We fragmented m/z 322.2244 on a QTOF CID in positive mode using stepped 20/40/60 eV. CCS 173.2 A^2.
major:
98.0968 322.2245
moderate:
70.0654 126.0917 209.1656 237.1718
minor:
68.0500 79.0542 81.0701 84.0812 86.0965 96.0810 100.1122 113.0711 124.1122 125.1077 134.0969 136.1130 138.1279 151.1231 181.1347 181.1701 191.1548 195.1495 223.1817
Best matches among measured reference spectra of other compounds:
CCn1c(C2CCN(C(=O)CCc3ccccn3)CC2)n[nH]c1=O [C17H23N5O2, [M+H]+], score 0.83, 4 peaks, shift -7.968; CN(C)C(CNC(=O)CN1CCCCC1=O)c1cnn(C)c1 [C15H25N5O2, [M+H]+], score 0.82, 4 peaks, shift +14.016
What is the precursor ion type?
[M+H]+
Which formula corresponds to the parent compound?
C16H27N5O2
Q: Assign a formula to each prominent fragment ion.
209.1656 C12H21N2O+, 126.0917 C7H12NO+, 98.0968 C6H12N+, 84.0812 C5H10N+, 70.0654 C4H8N+
Tentative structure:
CCN(CC(=O)NC1CCCCC1n1cc(CO)nn1)C1CC1
